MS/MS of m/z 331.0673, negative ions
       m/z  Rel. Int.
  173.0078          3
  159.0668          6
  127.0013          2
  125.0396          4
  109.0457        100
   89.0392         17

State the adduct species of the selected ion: [M-H]-
What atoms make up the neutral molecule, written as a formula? C15H13FN4O2S
Precursor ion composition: C15H12FN4O2S-
Contained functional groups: sulfonamide, benzene ring, pyridine, pyrazole, aryl fluoride
Predicted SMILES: Cc1ccc(F)cc1S(=O)(=O)Nc1cc(-c2cccnc2)n[nH]1
Which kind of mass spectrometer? Bruker timsTOF Pro 2
CE: 60 eV
CCS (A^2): 173.6
